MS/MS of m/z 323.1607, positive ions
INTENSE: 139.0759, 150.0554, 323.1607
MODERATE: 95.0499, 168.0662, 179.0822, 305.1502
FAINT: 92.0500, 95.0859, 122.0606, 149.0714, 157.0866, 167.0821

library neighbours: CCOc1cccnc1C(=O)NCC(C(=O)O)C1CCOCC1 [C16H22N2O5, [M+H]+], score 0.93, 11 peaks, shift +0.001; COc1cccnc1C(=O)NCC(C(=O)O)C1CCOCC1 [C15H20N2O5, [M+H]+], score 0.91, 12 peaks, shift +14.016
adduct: [M+H]+
neutral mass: 322.1529
candidate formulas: C16H22N2O5 (+1.7 ppm), C14H27O6P (-3.4 ppm), C11H23ClN6O3 (+4.4 ppm), C10H23N6O4P (+4.9 ppm), C16H31ClS2 (-6.7 ppm); 37 CHNOPSFCl formulas within 10 ppm
formula: C16H22N2O5
precursor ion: C16H23N2O5+
fragments: 305.1502 C16H21N2O4+; 179.0822 C9H11N2O2+; 150.0554 C8H8NO2+; 139.0759 C8H11O2+; 95.0499 C6H7O+
groups: carboxylic acid; amide; methoxy; pyridine
smiles: COc1cc(C)cnc1C(=O)NCC(C(=O)O)C1CCOCC1
name: 3-[(3-methoxy-5-methylpyridin-2-yl)formamido]-2-(oxan-4-yl)propanoic acid
instrument: Bruker timsTOF Pro 2
collision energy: 20 eV
ccs: 177.0
